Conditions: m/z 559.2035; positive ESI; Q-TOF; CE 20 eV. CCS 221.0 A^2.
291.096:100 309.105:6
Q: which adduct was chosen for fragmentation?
[2M+Na]+
Monoisotopic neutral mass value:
268.1059
Candidate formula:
C12H16N2O5
